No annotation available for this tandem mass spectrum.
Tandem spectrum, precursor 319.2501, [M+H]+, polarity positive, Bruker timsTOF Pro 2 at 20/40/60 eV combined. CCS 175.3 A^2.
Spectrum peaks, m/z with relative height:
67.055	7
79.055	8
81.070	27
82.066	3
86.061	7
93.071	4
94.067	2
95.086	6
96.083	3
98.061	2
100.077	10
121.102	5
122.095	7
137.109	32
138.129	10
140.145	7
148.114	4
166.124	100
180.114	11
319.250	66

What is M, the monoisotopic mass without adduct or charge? 318.2420
Peak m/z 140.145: C9H18N+
What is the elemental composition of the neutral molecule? C18H30N4O
Report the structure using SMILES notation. Cc1nn(C)c(C)c1CCNC(=O)N1CCCC1C1CCCC1
